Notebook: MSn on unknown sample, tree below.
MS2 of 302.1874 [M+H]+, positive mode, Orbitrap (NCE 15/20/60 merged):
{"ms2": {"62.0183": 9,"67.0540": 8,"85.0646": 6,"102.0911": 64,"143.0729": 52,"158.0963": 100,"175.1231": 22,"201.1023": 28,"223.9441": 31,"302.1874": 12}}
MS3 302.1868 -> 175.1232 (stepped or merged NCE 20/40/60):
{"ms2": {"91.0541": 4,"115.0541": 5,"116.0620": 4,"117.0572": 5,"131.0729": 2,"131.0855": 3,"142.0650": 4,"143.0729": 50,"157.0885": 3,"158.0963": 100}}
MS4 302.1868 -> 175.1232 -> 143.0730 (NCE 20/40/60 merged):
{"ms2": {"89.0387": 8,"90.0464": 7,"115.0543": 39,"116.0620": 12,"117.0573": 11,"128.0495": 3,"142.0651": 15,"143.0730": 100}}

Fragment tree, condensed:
C17H24N3O2+ -(C6H9NO2)-> C11H15N2+ -(CH6N)-> C10H9N+
Question: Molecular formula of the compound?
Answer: C17H23N3O2
Question: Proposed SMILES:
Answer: c12c(C)cccc1[nH]cc2CCNC(=O)NC1CCOCC1
